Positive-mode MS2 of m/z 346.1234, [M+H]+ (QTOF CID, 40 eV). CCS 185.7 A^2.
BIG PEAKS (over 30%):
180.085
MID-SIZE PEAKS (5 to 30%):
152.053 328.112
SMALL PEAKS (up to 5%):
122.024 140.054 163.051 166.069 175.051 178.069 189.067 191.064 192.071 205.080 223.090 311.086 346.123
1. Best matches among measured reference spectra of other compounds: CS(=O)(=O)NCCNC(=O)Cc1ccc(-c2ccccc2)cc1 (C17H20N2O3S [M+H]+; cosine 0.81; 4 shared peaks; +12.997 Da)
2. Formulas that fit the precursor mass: C17H17ClFN5 (+1.4 ppm), C12H22F2NO6P (+2.4 ppm), C17H19N3O3S (+4.1 ppm), C10H16FN9O2S (+8.6 ppm), C17H22ClF2NS (+9.2 ppm); 70 CHNOPSFCl formulas within 10 ppm
3. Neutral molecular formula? C17H19N3O3S
4. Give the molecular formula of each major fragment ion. 328.112 C17H18N3O2S+, 180.085 C10H14NS+, 152.053 C8H10NS+
5. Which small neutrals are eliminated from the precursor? H2O (water) to 328.112
6. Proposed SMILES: O=C(O)c1ccc(C(=O)NCCCc2nc3c(s2)CCCC3)nc1
7. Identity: 6-{[3-(4,5,6,7-tetrahydro-1,3-benzothiazol-2-yl)propyl]carbamoyl}pyridine-3-carboxylic acid
